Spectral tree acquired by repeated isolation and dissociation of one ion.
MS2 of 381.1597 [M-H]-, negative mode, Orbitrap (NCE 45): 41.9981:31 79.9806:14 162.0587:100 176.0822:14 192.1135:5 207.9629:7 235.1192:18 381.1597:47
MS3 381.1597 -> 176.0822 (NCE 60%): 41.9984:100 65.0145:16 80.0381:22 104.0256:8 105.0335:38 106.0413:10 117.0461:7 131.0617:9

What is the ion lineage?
C17H25N4O4S- -(C8H15NO3S)-> C9H10N3O-
Formula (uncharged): C17H26N4O4S
Candidate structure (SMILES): CC(=O)NCC1CCn2ncc(C(=O)NS(=O)(=O)C3CCCCC3)c2C1
